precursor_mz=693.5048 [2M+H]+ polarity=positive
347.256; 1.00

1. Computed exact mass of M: 346.2481
2. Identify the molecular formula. C18H30N6O
3. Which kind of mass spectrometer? Bruker timsTOF Pro 2
4. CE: 20 eV
5. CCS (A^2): 272.5
